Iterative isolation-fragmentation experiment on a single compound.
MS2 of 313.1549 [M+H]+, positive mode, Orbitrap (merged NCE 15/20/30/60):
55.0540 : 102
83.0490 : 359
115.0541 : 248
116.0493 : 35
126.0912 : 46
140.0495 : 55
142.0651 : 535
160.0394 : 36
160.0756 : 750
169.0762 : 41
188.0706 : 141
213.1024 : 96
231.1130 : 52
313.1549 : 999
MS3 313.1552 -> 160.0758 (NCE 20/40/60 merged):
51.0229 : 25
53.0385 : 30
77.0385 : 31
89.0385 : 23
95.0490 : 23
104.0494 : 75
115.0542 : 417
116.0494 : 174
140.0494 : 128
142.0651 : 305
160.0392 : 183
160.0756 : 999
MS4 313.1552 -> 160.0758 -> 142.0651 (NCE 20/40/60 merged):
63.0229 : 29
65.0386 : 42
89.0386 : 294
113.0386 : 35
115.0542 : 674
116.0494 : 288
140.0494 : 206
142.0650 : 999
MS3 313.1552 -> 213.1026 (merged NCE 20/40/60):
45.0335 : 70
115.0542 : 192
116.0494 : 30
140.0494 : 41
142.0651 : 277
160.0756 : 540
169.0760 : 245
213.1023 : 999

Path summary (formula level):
C18H21N2O3+ -(C5H8O2)-> C13H13N2O+
formula: C18H20N2O3
smiles: Cc1cc(C(=O)N2CCOCC23CCOC3)nc2ccccc12
